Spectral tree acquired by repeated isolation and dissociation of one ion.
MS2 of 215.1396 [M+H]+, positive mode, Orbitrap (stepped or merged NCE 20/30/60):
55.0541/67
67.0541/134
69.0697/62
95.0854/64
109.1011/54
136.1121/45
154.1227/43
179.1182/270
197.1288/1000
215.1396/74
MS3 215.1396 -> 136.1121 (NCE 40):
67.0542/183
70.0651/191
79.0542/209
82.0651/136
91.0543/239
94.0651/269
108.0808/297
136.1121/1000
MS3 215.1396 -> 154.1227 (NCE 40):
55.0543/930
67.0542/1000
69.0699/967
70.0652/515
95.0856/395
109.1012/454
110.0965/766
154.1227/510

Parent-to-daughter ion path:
C10H19N2O3+ -(CH5NO3)-> C9H14N+
C10H19N2O3+ -(CH3NO2)-> C9H16NO+
- Top-ranked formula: C10H18N2O3
- Class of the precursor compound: Fatty acids and conjugates
- Biosynthetic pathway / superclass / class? Alkaloids > Histidine alkaloids
- Candidate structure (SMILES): CC1NC(=O)NC1CCCCCC(=O)O
- Compound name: d-Desthiobiotin
- Producer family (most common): Enterobacteriaceae
